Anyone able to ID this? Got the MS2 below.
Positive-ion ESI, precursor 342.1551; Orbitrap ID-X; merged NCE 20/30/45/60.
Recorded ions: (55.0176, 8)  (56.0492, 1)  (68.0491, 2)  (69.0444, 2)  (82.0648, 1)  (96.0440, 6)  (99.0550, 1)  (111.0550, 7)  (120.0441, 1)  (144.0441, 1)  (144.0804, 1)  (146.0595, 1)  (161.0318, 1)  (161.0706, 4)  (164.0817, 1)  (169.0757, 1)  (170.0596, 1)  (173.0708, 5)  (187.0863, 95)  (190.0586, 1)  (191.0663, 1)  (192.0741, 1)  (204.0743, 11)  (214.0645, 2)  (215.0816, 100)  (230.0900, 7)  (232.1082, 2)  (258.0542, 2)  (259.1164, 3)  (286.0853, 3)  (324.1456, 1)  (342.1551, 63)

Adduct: [M+H]+
Formula: C17H19N5O3
Smiles: Cc1noc(CCNC(=O)CCCc2nc(=O)c3ccccc3[nH]2)n1
